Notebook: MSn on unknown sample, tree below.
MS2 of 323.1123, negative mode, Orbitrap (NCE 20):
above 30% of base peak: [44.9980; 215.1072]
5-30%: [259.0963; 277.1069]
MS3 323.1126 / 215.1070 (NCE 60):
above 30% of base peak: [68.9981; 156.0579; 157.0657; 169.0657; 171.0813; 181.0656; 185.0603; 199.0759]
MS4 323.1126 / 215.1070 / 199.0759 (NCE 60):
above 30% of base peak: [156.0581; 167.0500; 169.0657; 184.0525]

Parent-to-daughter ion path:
C16H19O7-, minus C2H4O5 gives C14H15O2-, minus CH4 gives C13H11O2-
{"adduct": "[M+HCOO]-", "formula": "C15H18O5", "smiles": "CC1=C2C(=O)C=C(CO)C2C2OC(=O)C(C)C2C(O)C1", "name": "11beta,13-Dihydrolactucin", "main_family": "Asteraceae"}
